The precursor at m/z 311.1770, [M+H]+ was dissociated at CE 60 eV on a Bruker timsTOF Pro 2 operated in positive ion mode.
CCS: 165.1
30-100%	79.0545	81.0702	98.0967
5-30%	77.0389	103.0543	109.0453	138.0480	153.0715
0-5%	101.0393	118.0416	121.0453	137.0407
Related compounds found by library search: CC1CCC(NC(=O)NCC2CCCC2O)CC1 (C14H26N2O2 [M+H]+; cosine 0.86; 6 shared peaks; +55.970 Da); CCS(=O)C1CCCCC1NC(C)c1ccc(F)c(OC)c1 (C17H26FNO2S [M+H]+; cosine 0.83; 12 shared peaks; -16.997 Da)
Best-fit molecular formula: C16H23FN2O3
SMILES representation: C(Cc1ccc(F)c(OC)c1)NC(=O)NC1CCCCC1O
